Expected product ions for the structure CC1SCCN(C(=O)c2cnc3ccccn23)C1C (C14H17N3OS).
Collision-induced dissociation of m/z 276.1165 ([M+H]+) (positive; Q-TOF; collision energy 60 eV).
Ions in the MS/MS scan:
174.0671 (0.23)
145.0766 (0.14)
145.0403 (0.13)
132.0679 (0.13)
131.0606 (0.15)
119.0601 (0.62)
118.0527 (1.00)
78.0341 (0.72)
